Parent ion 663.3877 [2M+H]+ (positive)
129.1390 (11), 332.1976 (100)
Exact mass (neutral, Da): 331.1896. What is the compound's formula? C18H25N3O3. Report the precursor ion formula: C36H51N6O6+. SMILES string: CCC1CN(C)CCN1C(=O)Cc1ccc(N2CCOC2=O)cc1. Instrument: Bruker timsTOF Pro 2. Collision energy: 40 eV. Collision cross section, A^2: 249.3.
